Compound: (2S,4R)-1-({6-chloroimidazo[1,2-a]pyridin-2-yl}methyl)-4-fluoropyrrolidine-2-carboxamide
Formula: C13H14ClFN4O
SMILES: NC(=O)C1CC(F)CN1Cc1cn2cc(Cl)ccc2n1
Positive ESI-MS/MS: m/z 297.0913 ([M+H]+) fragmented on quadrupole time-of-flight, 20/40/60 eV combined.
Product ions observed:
m/z          Rel. Int.    assignment
111.9952     12
139.0062     42
165.0218     100          C8H6ClN2+
232.0640     6            C12H11ClN3+
252.0701     22           C12H12ClFN3+
297.0915     17           C13H15ClFN4O+
